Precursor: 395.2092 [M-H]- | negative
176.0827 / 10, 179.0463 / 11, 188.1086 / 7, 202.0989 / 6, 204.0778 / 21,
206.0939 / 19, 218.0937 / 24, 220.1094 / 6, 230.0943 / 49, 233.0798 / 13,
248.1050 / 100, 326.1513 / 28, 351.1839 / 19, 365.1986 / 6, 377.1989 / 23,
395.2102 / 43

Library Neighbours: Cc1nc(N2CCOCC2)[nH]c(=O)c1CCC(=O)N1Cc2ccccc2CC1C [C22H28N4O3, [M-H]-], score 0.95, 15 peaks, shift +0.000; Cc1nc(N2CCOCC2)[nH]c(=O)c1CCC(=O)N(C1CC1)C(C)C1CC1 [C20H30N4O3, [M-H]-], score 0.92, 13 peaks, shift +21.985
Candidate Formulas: C22H28N4O3 (+0.8 ppm), C12H26F2N10O3 (+1.9 ppm), C20H27F3N4O (+7.0 ppm); 62 CHNOPSFCl formulas within 10 ppm
Formula: C22H28N4O3
Neutral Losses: H2O (water) to 377.1989
Smiles: Cc1cccc2c1CCN(C(=O)CCc1c(C)nc(N3CCOCC3)[nH]c1=O)C2
Instrument: Bruker timsTOF Pro 2
Collision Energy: 40 eV
Ccs: 198.2
